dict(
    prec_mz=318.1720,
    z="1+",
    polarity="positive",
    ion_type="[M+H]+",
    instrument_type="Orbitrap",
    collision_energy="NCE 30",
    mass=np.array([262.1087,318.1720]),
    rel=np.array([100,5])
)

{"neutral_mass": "317.1640", "formula": "C19H19N5", "fragments": "262.1087 C15H12N5+", "class": "Benzenoids / Naphthalenes", "smiles": "CC(C)(C)n1nc(-c2cccc3ccccc23)c2c(N)ncnc21"}
